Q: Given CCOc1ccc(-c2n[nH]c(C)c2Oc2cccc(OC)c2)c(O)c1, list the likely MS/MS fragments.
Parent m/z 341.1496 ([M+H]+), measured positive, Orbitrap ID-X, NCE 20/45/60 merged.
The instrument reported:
(341.1494;100) C19H21N2O4+
(190.0736;41) C10H10N2O2+
(147.0438;40)
(218.1052;28) C12H14N2O2+
(161.0593;11)
(161.0713;4) C9H9N2O+
(175.0753;4)
(189.0658;3) C10H9N2O2+
(242.0814;3)
(122.0233;3)
(287.1027;2)
(162.0675;2)
